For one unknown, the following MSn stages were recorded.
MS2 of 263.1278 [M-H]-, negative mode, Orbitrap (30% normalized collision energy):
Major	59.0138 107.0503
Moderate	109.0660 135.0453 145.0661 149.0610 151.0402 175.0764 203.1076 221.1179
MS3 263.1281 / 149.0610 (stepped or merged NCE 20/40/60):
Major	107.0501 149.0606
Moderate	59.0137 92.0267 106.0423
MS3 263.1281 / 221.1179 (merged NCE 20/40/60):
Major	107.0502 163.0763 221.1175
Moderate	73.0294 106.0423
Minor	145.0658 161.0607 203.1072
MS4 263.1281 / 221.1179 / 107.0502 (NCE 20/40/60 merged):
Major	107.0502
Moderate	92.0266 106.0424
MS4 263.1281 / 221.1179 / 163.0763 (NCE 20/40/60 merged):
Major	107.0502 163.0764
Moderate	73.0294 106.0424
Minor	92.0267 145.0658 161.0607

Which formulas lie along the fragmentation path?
C15H19O4-, minus C6H10O2 gives C9H9O2-
C15H19O4-, minus C2H2O gives C13H17O3-, minus C6H10O2 gives C7H7O-
C15H19O4-, minus C2H2O gives C13H17O3-, minus C3H6O gives C10H11O2-
1. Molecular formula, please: C15H20O4
2. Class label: Sesquiterpenoids
3. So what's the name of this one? Ligustiphenol
4. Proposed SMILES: Cc1ccc(C(C)(O)C(=O)C=CC(C)(C)O)c(O)c1
